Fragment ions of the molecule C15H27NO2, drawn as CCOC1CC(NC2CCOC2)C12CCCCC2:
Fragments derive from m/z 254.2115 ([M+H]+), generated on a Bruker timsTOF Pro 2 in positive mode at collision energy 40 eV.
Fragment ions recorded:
High [30-100%]: 77.039 [C6H5+], 79.055 [C6H7+], 93.071 [C7H9+], 121.102 [C9H13+]
Mid [5-30%]: 67.055 [C5H7+], 81.071 [C6H9+], 85.066 [C5H9O+], 91.055 [C7H7+], 95.086 [C7H11+], 105.070 [C8H9+]
Low [0-5%]: 69.071 [C5H9+], 97.066 [C6H9O+], 108.082 [C7H10N+], 119.086 [C9H11+], 138.128 [C9H16N+], 208.170 [C13H22NO+]
CCS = 161.4
